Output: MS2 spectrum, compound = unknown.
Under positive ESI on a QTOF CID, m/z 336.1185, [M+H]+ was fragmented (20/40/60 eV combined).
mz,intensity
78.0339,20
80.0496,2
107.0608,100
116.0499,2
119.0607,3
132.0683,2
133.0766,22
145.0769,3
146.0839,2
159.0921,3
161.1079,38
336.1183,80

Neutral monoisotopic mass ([M+H]+): 336.1185 - 1.0073 = 335.1112 Da
Formula: C16H18FN3O2S, +2.5 ppm, RDBE 9 (one of 70 candidates at 10 ppm).
Formulas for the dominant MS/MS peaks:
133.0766 C8H9N2+, loss of C8H10FNO2S
107.0608 C6H7N2+, loss of C10H12FNO2S
78.0339 C5H4N+, loss of C11H15FN2O2S
Fragment-to-structure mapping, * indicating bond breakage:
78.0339 *c1ccccn1
Result: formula C16H18FN3O2S, SMILES O=S(=O)(NC1CCN(c2ccccn2)CC1)c1ccccc1F
